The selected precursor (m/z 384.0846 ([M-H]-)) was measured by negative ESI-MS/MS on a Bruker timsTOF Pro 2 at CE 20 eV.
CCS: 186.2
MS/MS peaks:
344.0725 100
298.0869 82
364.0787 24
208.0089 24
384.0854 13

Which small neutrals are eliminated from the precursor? FH (hydrogen fluoride) to 364.0787
Identify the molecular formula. C16H15ClF3N5O
Which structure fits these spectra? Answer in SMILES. CCn1nc(C)cc1C(=O)Nc1nc2c(Cl)cccc2n1CC(F)(F)F
